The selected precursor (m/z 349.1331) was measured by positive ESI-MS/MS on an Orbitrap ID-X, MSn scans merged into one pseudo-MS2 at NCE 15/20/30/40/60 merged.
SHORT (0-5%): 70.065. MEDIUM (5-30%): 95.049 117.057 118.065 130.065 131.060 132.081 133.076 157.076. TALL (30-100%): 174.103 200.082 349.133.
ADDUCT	[M+H]+
NEUTRAL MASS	348.1256
FRAGMENTS	200.082 C11H10N3O+; 174.103 C10H12N3+; 95.049 C6H7O+
FORMULA	C16H20N4O3S
RDBE	9
SMILES	Cc1cc(NC(=O)NC2(C)CCS(=O)(=O)C2)nn1-c1ccccc1
